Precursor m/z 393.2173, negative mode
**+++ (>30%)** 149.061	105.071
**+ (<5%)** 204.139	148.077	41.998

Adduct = [M-H]-
Formula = C24H30N2O3
Smiles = c1(C)cc(C)cc(C(=O)N(NC(=O)c2ccc3c(c2C)CCCO3)C(C)(C)C)c1
Name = chromafenozide
Instrument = Orbitrap ID-X
Collision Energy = NCE 60%
